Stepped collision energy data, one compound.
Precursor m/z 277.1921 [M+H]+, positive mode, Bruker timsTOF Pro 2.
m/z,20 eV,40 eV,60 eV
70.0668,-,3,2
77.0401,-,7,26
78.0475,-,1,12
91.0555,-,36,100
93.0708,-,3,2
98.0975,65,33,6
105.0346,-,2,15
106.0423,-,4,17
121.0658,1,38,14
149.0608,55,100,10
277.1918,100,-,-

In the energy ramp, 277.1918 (C16H25N2O2+) starts as the base peak and 91.0555 (C7H7+) ends as it.
Note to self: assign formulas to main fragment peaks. 149.0608 C9H9O2+; 121.0658 C8H9O+; 106.0423 C7H6O+; 105.0346 C7H5O+; 98.0975 C6H12N+; 91.0555 C7H7+; 78.0475 C6H6+; 77.0401 C6H5+. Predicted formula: C16H24N2O2. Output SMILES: COc1cc(C(=O)N(C)C2CCN(C)CC2)ccc1C. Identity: 3-methoxy-N,4-dimethyl-N-(1-methylpiperidin-4-yl)benzamide.
